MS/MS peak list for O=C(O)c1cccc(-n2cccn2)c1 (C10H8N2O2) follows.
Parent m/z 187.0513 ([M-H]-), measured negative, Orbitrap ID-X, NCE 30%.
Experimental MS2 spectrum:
DOMINANT [30-100%]: 67.0296 [C3H3N2-] 116.0500 143.0608 [C9H7N2-] | INTERMEDIATE [5-30%]: 187.0505 [C10H7N2O2-]
